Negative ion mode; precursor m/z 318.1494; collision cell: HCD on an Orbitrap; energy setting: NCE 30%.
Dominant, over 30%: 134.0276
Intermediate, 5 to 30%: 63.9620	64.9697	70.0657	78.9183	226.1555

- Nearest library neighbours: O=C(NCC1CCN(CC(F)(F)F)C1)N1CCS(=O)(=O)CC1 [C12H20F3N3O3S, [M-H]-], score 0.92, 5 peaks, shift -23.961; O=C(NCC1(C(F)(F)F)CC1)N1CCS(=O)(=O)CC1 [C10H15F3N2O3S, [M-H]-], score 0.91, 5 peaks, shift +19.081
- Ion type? [M-H]-
- What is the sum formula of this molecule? C13H25N3O4S
- For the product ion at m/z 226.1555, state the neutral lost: C2H4O2S
- Report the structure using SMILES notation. O1CCN(CCNC(=O)N2CCS(=O)(=O)CC2)C(C)(C)C1
